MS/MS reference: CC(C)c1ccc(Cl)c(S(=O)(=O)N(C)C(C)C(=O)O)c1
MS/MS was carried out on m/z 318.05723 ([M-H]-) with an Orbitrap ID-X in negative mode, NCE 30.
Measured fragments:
98.93098	16
217.00955	100	C9H10ClO2S-
246.03645	42	C10H13ClNO2S-
